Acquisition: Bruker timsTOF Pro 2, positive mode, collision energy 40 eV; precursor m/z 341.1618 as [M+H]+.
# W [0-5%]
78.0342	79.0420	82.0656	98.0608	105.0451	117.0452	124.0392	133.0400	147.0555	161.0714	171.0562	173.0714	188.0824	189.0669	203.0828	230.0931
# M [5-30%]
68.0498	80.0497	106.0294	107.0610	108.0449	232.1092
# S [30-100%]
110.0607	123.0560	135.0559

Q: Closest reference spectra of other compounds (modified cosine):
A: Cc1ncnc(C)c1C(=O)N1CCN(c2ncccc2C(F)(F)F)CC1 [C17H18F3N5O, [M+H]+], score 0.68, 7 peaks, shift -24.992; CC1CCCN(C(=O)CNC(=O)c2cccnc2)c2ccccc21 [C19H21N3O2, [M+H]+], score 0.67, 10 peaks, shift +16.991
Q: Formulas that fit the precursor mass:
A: C18H20N4O3 (+2.9 ppm), C18H28O2S2 (+4.3 ppm), C18H20F4N2 (-5.1 ppm), C18H23ClF2N2 (+8.1 ppm), C8H21ClF4N8 (+9.2 ppm); 48 CHNOPSFCl formulas within 10 ppm
Q: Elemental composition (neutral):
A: C18H20N4O3
Q: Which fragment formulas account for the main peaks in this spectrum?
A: 232.1092 C12H14N3O2+, 135.0559 C7H7N2O+, 123.0560 C6H7N2O+, 110.0607 C6H8NO+, 108.0449 C6H6NO+, 107.0610 C6H7N2+, 106.0294 C6H4NO+, 80.0497 C5H6N+
Q: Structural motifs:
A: amide; pyridine
Q: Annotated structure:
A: Cc1noc(C)c1CN(Cc1c(C)noc1C)C(=O)c1cccnc1
